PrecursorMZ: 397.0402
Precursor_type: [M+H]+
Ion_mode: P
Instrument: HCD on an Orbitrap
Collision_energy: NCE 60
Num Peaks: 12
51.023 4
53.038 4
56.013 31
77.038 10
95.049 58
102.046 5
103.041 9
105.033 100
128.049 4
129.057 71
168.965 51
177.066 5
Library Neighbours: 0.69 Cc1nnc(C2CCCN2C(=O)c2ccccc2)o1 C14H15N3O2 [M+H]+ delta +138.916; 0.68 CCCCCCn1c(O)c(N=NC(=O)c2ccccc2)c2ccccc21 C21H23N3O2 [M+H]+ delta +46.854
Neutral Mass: 396.0334
Formula: C17H13BrN6O
Diagnostic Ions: 77.038 = phenyl
Smiles: Brc1ccccc1Cc1nnn(Cc2noc(-c3ccccc3)n2)n1
